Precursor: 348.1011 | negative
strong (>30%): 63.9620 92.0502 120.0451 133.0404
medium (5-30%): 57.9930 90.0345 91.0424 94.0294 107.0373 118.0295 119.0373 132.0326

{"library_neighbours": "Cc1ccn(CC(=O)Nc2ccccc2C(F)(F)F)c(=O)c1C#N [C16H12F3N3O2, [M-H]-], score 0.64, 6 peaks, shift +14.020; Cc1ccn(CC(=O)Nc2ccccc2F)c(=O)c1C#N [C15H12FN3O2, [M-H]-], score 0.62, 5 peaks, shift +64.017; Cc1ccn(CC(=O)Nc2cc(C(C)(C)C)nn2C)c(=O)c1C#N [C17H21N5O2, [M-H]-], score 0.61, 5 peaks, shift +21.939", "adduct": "[M-H]-", "formula": "C16H19N3O4S", "rdbe": "9", "class": "Benzenoids > Benzene and substituted derivatives > Benzenesulfonamides", "groups": "amide, tertiary amine, benzene ring", "name": "Resminostat", "smiles": "CN(C)Cc1ccc(S(=O)(=O)n2ccc(C=CC(=O)NO)c2)cc1", "instrument": "Orbitrap ID-X", "collision_energy": "60% (normalized)"}
